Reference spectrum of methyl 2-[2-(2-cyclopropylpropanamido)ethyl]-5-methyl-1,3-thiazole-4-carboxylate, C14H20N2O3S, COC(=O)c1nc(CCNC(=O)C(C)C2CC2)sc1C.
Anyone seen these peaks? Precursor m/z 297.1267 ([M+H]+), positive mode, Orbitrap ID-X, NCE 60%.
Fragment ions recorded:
44.979  4
61.010  7
69.070  5 C5H9+
70.995  26
79.021  5
98.990  24
152.028  4
158.027  7 C6H8NO2S+
170.027  100 C7H8NO2S+
187.054  3 C7H11N2O2S+
213.033  10 C8H9N2O3S+
